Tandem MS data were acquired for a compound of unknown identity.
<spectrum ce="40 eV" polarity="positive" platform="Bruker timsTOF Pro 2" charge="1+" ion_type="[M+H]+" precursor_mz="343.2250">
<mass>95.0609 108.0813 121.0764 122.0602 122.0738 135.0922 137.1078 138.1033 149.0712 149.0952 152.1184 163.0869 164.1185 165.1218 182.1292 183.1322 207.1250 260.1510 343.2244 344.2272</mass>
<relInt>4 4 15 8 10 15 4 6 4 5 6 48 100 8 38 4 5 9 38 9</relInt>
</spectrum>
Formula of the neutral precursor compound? C18H26N6O. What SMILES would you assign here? CC(C)c1nnc2n1CC(NC(=O)c1cnc(C(C)(C)C)nc1)CC2. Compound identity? 2-tert-butyl-N-[3-(propan-2-yl)-5H,6H,7H,8H-[1,2,4]triazolo[4,3-a]pyridin-6-yl]pyrimidine-5-carboxamide.
